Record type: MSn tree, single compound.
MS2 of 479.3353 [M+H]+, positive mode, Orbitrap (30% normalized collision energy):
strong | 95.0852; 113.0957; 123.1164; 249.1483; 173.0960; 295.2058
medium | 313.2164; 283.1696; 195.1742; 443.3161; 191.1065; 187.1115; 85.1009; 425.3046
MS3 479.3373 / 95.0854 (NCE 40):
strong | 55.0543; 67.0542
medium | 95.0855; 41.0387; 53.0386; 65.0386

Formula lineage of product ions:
C28H47O6+, minus C21H36O6 gives C7H11+
Q: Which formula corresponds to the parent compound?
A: C28H46O6
Q: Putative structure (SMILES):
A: CC(C)C(C)CC(O)C(C)(O)C1CCC2(O)C3=CC(=O)C4CC(O)C(O)CC4(C)C3CCC12C
